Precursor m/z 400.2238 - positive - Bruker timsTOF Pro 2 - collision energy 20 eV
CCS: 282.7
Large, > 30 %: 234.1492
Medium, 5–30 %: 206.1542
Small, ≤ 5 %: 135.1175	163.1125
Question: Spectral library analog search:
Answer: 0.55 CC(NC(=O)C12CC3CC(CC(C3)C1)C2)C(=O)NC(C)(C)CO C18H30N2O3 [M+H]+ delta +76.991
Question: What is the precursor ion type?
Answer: [M+H]+
Question: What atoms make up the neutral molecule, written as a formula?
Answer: C22H29N3O4
Question: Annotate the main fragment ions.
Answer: 234.1492 C14H20NO2+, 206.1542 C13H20NO+, 135.1175 C10H15+
Question: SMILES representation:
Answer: CC(NC(=O)C12CC3CC(CC(C3)C1)C2)C(=O)Nc1cccc(OCC(N)=O)c1
